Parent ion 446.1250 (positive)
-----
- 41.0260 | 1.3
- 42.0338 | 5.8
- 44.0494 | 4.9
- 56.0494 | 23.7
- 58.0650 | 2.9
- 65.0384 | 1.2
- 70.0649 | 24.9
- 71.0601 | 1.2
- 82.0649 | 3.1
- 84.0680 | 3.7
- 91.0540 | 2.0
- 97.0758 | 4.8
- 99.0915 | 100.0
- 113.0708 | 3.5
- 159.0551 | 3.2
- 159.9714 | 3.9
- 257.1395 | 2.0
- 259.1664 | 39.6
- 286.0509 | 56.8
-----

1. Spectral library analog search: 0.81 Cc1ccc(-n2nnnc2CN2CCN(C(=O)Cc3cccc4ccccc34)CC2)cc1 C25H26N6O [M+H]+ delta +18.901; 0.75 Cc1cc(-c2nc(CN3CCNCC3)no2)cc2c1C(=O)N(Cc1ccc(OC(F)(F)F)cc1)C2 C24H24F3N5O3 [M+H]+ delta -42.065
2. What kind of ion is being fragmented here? [M+H]+
3. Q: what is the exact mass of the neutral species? 445.1185
4. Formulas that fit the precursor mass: C22H20FNO8 (+1.0 ppm), C24H17F2N5S (+1.0 ppm), C20H21Cl2N7O (-1.7 ppm), C17H24ClN5O5S (-2.1 ppm); 133 CHNOPSFCl formulas within 5 ppm
5. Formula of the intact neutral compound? C20H21Cl2N7O
6. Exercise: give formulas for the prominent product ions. 286.0509 C12H14Cl2N3O+; 259.1664 C13H19N6+; 99.0915 C5H11N2+
7. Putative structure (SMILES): n1(-c2ccc(C)cc2)nnnc1CN1CCN(C(=O)Nc2ccc(Cl)c(Cl)c2)CC1
8. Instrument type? Orbitrap ID-X, MSn scans merged into one pseudo-MS2
9. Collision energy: NCE 15/20/40/60 merged
